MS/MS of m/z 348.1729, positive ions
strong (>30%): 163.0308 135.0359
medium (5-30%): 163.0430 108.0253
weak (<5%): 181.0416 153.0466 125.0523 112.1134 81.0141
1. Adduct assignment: [M+H]+
2. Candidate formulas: C13H25F4N3OS (+0.5 ppm), C18H22FN3O3 (+3.2 ppm), C13H28F2NO5P (-4.9 ppm), C13H20F3N7O (-7.3 ppm), C18H25ClF3N (+8.2 ppm); 51 CHNOPSFCl formulas within 10 ppm
3. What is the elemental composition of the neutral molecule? C18H22FN3O3
4. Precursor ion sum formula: C18H23FN3O3+
5. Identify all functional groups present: ester; amide; benzene ring; pyrrolidine; imidazole; aryl fluoride
6. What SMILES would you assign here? CCOC(=O)C1(C(C)C)CCN(C(=O)c2cc(F)cc3[nH]cnc23)C1
7. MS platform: Bruker timsTOF Pro 2
8. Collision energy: 60 eV
9. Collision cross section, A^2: 181.9
